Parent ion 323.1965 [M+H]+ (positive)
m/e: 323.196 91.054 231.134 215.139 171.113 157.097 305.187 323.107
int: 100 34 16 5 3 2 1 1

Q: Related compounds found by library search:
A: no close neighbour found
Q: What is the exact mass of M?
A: 322.1893
Q: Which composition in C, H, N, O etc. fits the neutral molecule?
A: C17H26N2O4
Q: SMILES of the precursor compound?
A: CCOC(=O)N1CCN(CC(O)COCc2ccccc2)CC1
Q: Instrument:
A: Orbitrap ID-X
Q: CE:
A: 20% (normalized)
